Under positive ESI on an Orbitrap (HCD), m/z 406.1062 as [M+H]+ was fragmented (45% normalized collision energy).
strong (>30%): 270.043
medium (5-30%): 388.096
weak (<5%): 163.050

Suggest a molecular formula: C21H16ClN5O2. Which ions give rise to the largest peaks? 388.096 C21H15ClN5O+; 270.043 C14H9ClN3O+. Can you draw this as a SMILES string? CNC(=O)c1cc(C(=O)c2ccc3nc(Nc4ccc(Cl)cc4)[nH]c3c2)ccn1. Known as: 4-{2-[(4-CHLOROPHENYL)AMINO]-1H-1,3-BENZODIAZOLE-5-CARBONYL}-N-METHYLPYRIDINE-2-CARBOXAMIDE.
